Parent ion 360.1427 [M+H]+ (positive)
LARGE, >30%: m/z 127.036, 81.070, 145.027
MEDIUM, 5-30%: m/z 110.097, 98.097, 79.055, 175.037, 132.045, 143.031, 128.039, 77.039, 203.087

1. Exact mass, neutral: 359.1344
2. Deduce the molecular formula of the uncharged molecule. C17H20F3NO4
3. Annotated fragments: 145.027 C7H4F3+; 127.036 C7H5F2+; 110.097 C7H12N+; 98.097 C6H12N+; 81.070 C6H9+
4. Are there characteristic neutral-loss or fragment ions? 77.039 = phenyl
5. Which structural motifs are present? ester, amide, methoxy, benzene ring, trifluoromethyl
6. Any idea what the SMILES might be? COC(=O)C1(NC(=O)COc2ccccc2C(F)(F)F)CCCCC1
7. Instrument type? Bruker timsTOF Pro 2
8. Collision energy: 60 eV
9. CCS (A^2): 174.1
